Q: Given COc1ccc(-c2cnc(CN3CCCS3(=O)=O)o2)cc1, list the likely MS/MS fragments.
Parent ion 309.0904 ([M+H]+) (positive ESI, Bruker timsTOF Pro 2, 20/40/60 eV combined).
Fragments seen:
309.0913	3	C14H17N2O4S+
188.0722	100	C11H10NO2+
135.0449	14
133.0659	93
118.0419	9
105.0706	2
103.0549	4
90.0466	4	C7H6+
79.0545	3	C6H7+
77.0389	4	C6H5+
